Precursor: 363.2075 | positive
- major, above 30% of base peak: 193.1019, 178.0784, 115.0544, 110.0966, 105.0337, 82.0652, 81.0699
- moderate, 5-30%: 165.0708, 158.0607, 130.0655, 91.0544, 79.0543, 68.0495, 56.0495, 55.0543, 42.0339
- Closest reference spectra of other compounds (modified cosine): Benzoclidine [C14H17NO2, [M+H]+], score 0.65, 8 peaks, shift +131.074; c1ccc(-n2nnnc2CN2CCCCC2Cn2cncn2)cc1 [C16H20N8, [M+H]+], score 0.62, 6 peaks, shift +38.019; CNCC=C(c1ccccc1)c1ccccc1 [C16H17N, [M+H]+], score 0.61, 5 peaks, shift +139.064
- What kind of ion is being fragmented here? [M+H]+
- Formulas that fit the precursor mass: C23H26N2O2 (+2.2 ppm), C13H27FN8OS (-2.9 ppm), C13H24F2N8O2 (+3.3 ppm); 23 CHNOPSFCl formulas within 5 ppm
- Identify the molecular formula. C23H26N2O2
- Fragment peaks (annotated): 193.1019 C15H13+; 178.0784 C14H10+; 115.0544 C9H7+; 110.0966 C7H12N+; 91.0544 C7H7+; 82.0652 C5H8N+; 81.0699 C6H9+; 42.0339 C2H4N+
- Telltale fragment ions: 91.0544 = benzyl/tropylium
- Sum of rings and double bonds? 12
- Which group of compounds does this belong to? Organoheterocyclic compounds > Tetrahydroisoquinolines > 1-phenyltetrahydroisoquinolines
- Compound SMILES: O=C(OC1CN2CCC1CC2)N1CCc2ccccc2C1c1ccccc1
- Identified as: Solifenacin
- Instrument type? Orbitrap ID-X
- Energy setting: NCE 60%
